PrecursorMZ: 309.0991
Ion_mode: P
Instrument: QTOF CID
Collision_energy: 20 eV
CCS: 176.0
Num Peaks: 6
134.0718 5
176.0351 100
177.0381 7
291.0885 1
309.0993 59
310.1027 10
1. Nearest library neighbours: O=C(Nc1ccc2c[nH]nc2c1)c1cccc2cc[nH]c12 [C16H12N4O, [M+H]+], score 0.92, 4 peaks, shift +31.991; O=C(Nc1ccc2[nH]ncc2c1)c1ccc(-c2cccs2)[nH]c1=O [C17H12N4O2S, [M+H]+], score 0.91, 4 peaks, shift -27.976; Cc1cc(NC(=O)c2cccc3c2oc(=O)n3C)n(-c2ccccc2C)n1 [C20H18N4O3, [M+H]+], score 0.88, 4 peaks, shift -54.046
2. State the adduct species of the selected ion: [M+H]+
3. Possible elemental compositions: C16H12N4O3 (+2.9 ppm), C13H16ClF3N2O (+4.9 ppm), C10H20ClF3N2OS (-6.1 ppm), C8H19F2N2O6P (-9.9 ppm); 55 CHNOPSFCl formulas within 10 ppm
4. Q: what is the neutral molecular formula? C16H12N4O3
5. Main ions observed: 176.0351 C9H6NO3+, 134.0718 C7H8N3+
6. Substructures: amide; lactam; benzene ring; imidazole
7. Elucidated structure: O=C1COc2cc(C(=O)Nc3nc4ccccc4[nH]3)ccc2N1
8. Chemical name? N-(1H-1,3-benzodiazol-2-yl)-3-oxo-3,4-dihydro-2H-1,4-benzoxazine-7-carboxamide
